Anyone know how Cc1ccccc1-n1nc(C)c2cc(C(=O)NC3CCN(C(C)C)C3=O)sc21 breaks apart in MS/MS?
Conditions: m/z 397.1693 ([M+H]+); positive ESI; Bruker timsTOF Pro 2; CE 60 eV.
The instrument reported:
mz,intensity
142.0662,100
183.0928,54
186.0385,52
193.0771,50
194.0850,62
195.0923,57
196.1000,44
212.0419,51
213.0490,65
214.0524,40
227.0651,99
241.0443,30
